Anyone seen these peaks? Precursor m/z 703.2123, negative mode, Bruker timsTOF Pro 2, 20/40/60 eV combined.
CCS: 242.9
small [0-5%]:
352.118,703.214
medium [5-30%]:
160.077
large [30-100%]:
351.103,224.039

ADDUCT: [2M-H]-
FORMULA: C16H20N2O5S
SMILES: CC1CCC(C(=O)O)N1S(=O)(=O)c1ccc(N2CCCC2=O)cc1
NAME: rac-(2R,5R)-5-methyl-1-[4-(2-oxopyrrolidin-1-yl)benzenesulfonyl]pyrrolidine-2-carboxylic acid
